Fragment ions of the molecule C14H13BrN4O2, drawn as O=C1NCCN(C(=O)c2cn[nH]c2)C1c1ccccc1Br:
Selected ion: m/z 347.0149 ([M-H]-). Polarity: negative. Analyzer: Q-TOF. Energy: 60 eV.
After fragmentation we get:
- dominant (>30%): 78.9193
- intermediate (5-30%): 92.0237 94.0170
